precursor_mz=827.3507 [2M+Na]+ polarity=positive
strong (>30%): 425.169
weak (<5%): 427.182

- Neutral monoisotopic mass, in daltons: 402.1804
- what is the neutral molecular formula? C22H22N6O2
- Instrument: Bruker timsTOF Pro 2
- Collision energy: 40 eV
- CCS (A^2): 273.1
